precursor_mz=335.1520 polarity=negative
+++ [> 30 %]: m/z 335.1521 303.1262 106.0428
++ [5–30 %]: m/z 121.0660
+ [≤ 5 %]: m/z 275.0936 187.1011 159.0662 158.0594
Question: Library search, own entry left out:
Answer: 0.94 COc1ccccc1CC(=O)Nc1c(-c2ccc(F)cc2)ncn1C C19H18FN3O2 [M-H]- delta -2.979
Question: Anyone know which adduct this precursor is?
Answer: [M-H]-
Question: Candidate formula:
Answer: C19H20N4O2
Question: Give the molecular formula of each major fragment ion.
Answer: 303.1262 C18H15N4O-; 121.0660 C8H9O-
Question: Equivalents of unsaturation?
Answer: 12
Question: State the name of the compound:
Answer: N-[3-(4-ethyl-4H-1,2,4-triazol-3-yl)phenyl]-2-(2-methoxyphenyl)acetamide
Question: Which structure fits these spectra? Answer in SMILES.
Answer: CCn1cnnc1-c1cccc(NC(=O)Cc2ccccc2OC)c1
Question: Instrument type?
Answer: Bruker timsTOF Pro 2
Question: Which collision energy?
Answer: 20/40/60 eV combined
Question: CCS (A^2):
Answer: 184.1
